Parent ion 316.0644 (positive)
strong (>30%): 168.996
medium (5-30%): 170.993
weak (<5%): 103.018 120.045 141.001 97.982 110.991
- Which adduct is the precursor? [M+H-NH3]+
- Monoisotopic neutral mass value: 332.0831
- Proposed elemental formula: C16H16N2O4S
- In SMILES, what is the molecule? COC(=O)c1ccc(C(=O)N(CCC(N)=O)c2ccccc2)s1
- Instrument: Bruker timsTOF Pro 2
- Which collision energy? 40 eV
- CCS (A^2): 167.5
